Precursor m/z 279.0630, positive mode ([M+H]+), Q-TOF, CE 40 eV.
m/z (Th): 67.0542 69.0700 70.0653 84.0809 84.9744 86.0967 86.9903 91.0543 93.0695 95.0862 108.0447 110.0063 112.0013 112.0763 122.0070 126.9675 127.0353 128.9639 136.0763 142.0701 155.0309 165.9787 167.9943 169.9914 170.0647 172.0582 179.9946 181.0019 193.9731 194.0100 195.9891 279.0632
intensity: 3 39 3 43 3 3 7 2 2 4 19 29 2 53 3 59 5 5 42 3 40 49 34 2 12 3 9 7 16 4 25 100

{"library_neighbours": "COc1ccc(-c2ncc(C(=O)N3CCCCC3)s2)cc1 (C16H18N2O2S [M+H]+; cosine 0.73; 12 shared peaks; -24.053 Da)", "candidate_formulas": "C8H17F2O4PS (+1.4 ppm), C13H14N2OS2 (+3.5 ppm), C12H11ClN4O2 (-4.8 ppm), C9H11F5O4 (-7.3 ppm), C15H15ClOS (+9.0 ppm); 54 CHNOPSFCl formulas within 10 ppm", "formula": "C13H14N2OS2", "fragments": "167.9943 C7H6NS2+, 165.9787 C7H4NS2+, 112.0763 C6H10NO+, 84.0809 C5H10N+, 69.0700 C5H9+", "diagnostic_ions": "84.0809 = tetrahydropyridinium (piperidine type)", "smiles": "O=C(c1cnc(-c2cccs2)s1)N1CCCCC1"}
